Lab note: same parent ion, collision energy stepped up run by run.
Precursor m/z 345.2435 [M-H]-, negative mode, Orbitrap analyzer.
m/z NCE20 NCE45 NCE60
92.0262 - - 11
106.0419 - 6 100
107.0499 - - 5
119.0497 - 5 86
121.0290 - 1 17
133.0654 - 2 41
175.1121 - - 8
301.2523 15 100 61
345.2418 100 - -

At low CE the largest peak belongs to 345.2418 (C22H33O3-); by high CE, 106.0419 (C7H6O-) is largest.
1. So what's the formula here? C22H34O3
2. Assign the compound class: Benzenoids > Benzene and substituted derivatives > Benzoic acids and derivatives
3. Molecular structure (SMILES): C(=CCCCCCC)CCCCCCCc1cccc(O)c1C(=O)O
4. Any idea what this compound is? Ginkgolic acid
5. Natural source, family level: Ginkgoaceae
